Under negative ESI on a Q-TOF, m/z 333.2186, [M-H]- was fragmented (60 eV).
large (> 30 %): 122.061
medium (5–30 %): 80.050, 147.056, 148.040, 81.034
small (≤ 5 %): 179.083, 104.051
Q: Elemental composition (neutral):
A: C19H30N2O3
Q: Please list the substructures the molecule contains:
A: amide; alcohol; pyridine
Q: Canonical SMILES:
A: Cc1cc(C)c(C(=O)NCC2(O)CCC(C(C)(C)C)CC2)c(=O)[nH]1
